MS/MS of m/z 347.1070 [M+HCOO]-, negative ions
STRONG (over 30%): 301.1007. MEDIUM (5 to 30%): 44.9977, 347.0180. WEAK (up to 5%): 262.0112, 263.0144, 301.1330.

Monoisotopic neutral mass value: 302.1089. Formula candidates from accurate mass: C16H18N2O2S (-0.3 ppm), C12H21ClF2O4 (-2.8 ppm), C10H24Cl2N4S (-3.6 ppm); 25 CHNOPSFCl formulas within 5 ppm. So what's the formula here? C16H18N2O2S. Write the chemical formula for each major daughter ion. 301.1007 C16H17N2O2S-. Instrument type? Orbitrap ID-X. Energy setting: 15% (normalized).
